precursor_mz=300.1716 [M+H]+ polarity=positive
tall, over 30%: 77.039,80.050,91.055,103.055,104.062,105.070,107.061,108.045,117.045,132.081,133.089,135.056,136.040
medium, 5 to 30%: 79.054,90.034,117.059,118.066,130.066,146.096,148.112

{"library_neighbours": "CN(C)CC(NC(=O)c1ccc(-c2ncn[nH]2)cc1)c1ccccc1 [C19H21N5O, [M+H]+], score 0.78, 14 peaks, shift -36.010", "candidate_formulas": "C9H23ClFN7O (+2.2 ppm), C17H21N3O2 (+3.2 ppm), C9H25N5O4S (+5.3 ppm), C12H19F2N7 (-8.9 ppm), C14H22F5N (-9.8 ppm); 22 CHNOPSFCl formulas within 10 ppm", "formula": "C17H21N3O2", "diagnostic_ions": "91.055 = benzyl/tropylium, 77.039 = phenyl", "smiles": "O=C(NC(CN(C)C)c1ccccc1)c1ccc(C)[nH]c1=O", "name": "N-[2-(dimethylamino)-1-phenylethyl]-6-methyl-2-oxo-1,2-dihydropyridine-3-carboxamide", "instrument": "Bruker timsTOF Pro 2", "collision_energy": "60 eV", "ccs": "172.0"}
